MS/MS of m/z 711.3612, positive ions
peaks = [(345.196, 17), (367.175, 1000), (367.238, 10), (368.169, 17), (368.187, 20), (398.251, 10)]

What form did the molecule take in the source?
[2M+Na]+
What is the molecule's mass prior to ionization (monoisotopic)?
344.1848
Molecular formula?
C18H24N4O3
Which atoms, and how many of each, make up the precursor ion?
C36H48N8NaO6+
For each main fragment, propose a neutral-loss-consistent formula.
367.175 C18H24N4NaO3+
Instrument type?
Bruker timsTOF Pro 2
Energy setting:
20 eV
Collision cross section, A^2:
257.3
